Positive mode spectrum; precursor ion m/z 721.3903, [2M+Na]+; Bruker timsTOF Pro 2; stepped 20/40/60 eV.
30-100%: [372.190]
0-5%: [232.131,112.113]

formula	C18H27N3O4
precursor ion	C36H54N6NaO8+
fragments	372.190 C18H27N3NaO4+
smiles	C1CCC(C(=O)NC2(c3noc(C4CCOC4)n3)CCCCCC2)O1
